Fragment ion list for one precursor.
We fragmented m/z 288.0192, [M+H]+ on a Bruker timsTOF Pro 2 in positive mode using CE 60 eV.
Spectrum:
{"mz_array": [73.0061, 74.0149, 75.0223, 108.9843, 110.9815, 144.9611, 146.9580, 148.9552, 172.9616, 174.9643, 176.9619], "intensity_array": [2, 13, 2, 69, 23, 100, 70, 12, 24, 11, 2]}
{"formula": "C12H11Cl2NO3", "smiles": "O=C(O)C1CCN(C(=O)c2ccc(Cl)c(Cl)c2)C1"}
